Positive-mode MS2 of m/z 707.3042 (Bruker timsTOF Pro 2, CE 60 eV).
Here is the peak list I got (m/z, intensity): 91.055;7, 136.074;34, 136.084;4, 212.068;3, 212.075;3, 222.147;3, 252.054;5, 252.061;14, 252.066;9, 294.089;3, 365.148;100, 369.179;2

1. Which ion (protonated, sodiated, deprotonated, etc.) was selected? [2M+Na]+
2. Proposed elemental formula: C19H22N2O4
3. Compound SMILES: CC(C)N(CCC(=O)O)C(=O)c1ccc(OCc2ccccc2)nc1
